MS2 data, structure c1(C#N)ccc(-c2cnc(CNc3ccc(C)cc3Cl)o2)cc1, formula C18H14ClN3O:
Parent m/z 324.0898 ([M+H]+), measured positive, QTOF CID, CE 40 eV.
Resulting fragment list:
| m/z | rel. int. |
|---|---|
| 101.039 | 3 |
| 128.050 | 100 |
| 130.030 | 4 |
| 154.043 | 5 |
| 183.056 | 13 |
CCS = 184.4
